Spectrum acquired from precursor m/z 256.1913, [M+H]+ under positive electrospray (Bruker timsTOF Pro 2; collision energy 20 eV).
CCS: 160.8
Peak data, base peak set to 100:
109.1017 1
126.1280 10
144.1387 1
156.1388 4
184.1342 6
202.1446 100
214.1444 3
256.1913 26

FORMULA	C14H25NO3
NAME	2-(cyclopropylmethoxy)-1-[3-(hydroxymethyl)-3-(propan-2-yl)pyrrolidin-1-yl]ethan-1-one
SMILES	CC(C)C1(CO)CCN(C(=O)COCC2CC2)C1
